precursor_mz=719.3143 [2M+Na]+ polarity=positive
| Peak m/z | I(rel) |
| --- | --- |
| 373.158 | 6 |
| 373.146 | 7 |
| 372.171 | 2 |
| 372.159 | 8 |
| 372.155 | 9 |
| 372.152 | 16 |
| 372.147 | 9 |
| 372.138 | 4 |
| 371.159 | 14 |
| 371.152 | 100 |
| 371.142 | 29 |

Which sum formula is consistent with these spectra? C17H24N4O2S. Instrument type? Bruker timsTOF Pro 2. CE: 40 eV. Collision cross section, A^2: 281.0.
